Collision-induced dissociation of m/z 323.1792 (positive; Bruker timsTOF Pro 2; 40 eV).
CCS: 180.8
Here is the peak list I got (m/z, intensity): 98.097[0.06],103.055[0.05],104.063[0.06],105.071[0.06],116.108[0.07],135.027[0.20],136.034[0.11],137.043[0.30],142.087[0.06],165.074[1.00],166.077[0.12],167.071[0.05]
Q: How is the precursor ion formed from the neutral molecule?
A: [M+H]+
Q: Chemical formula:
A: C17H26N2O2S
Q: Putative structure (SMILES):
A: CCSc1ccc(C(C)NC(=O)N2CCCC(CO)C2)cc1
